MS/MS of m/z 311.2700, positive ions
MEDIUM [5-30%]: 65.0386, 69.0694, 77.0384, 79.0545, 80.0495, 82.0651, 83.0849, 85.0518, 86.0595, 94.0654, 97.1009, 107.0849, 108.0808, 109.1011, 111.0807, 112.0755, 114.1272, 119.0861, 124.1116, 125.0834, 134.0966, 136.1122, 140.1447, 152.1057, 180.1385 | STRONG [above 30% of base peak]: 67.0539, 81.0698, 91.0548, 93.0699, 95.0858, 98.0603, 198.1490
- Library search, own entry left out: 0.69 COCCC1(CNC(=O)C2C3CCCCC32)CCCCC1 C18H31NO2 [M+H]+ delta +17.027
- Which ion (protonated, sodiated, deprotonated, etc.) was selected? [M+H]+
- Formula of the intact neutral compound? C18H34N2O2
- What's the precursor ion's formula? C18H35N2O2+
- Which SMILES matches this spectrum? CC1(C)CCCN(CCNC(=O)CCCC2CCOCC2)C1
- Instrument: Bruker timsTOF Pro 2
- CE: 60 eV
- CCS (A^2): 184.5
